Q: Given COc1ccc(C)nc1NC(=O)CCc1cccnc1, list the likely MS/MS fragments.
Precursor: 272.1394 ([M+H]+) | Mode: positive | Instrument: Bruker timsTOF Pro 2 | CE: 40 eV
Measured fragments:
77.038, 3 C6H5+; 78.034, 6 C5H4N+; 79.055, 3; 92.049, 20 C6H6N+; 95.061, 3 C5H7N2+; 96.068, 4 C5H8N2+; 106.065, 35 C7H8N+; 123.056, 3 C6H7N2O+; 124.063, 100 C6H8N2O+; 134.061, 74 C8H8NO+; 137.071, 2 C7H9N2O+; 139.087, 84 C7H11N2O+.
Collision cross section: 157.3
